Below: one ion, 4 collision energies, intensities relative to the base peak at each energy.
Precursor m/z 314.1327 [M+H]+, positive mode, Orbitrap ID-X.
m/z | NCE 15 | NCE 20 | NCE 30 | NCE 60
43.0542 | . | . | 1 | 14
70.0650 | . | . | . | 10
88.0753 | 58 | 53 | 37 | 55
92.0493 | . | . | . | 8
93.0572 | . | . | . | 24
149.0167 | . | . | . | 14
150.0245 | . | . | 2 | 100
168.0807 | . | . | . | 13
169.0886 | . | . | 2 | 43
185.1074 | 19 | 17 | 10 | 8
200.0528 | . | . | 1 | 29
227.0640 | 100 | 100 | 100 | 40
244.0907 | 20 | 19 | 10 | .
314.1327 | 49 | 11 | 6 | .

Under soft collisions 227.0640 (C13H11N2S+) leads; under hard collisions 150.0245 (C7H6N2S+) leads.
fragments	244.0907 C13H14N3S+, 227.0640 C13H11N2S+, 185.1074 C12H13N2+, 169.0886 C12H11N+, 168.0807 C12H10N+, 150.0245 C7H6N2S+, 149.0167 C7H5N2S+, 93.0572 C6H7N+
formula	C17H19N3OS
smiles	CC(C)C(=O)NC(=S)Nc1ccc(Nc2ccccc2)cc1
